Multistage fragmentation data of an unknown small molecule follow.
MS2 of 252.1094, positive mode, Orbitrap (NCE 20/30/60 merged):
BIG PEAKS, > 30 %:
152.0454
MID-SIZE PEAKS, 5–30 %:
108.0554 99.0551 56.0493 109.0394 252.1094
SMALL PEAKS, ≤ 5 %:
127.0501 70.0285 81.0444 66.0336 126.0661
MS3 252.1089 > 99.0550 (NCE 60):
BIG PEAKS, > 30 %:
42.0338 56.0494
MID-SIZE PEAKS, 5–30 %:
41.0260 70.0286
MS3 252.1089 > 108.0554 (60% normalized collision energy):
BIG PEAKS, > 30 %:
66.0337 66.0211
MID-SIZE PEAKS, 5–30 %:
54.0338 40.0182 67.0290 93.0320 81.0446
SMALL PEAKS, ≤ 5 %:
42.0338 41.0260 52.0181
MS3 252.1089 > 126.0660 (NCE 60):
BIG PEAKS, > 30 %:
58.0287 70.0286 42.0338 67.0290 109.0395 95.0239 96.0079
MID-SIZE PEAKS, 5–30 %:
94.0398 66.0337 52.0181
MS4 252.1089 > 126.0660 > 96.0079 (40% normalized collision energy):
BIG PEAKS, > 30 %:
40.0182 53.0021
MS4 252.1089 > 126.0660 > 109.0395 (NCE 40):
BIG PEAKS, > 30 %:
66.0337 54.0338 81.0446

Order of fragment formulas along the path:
C10H14N5O3+ -(C6H7N3O2)-> C4H7N2O+
C10H14N5O3+ -(C5H8N2O3)-> C5H6N3+
C10H14N5O3+ -(C5H6N2O2)-> C5H8N3O+ -(H3N)-> C5H5N2O+
1. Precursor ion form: [M+H]+
2. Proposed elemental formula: C10H13N5O3
3. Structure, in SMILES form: COc1nccc(NC(=O)N2CCNC(=O)C2)n1
